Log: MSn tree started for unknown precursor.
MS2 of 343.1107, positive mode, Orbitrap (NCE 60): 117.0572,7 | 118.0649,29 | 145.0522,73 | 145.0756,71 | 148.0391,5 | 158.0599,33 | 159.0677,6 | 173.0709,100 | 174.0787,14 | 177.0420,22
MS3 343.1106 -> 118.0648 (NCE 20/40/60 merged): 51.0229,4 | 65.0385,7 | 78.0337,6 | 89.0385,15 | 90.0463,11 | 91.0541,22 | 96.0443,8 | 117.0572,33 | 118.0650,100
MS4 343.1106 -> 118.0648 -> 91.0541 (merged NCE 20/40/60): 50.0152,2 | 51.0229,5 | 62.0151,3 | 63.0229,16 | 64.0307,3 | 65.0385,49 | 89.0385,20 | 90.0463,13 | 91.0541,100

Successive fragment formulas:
C18H19N2O3S+ -(C10H11NO3S)-> C8H8N+ -(CHN)-> C7H7+
adduct	[M+H]+
formula	C18H18N2O3S
smiles	Cc1ccc(C)c(S(=O)(=O)NCc2ccc(-c3ccco3)nc2)c1
